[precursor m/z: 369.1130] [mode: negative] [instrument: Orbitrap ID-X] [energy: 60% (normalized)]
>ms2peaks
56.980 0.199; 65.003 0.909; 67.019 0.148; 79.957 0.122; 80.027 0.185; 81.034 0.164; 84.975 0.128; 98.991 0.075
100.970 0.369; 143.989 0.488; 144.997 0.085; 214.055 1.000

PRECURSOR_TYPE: [M-H]-
Which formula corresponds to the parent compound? C16H22N2O6S
What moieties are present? carboxylic acid; amide; sulfonamide; piperidine; pyrrolidine; furan
Give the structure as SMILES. Cc1oc(C(=O)N2CCCC(C(=O)O)C2)cc1S(=O)(=O)N1CCCC1
